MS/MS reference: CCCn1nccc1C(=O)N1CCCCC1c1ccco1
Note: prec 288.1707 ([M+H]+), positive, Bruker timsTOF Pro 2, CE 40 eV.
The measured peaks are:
strong (>30%): 95.024 [C4H3N2O+] 135.081 [C9H11O+]
medium (5-30%): 79.054 [C6H7+] 81.034 [C5H5O+] 117.071 [C9H9+] 84.081 [C5H10N+] 137.071 [C7H9N2O+] 91.055 [C7H7+] 107.086 [C8H11+]
weak (<5%): 178.098 [C9H12N3O+] 105.071 [C8H9+] 115.056 [C9H7+] 107.050 [C7H7O+] 93.070 [C7H9+] 134.097 [C9H12N+] 77.038 [C6H5+] 112.052
Collision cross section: 166.8
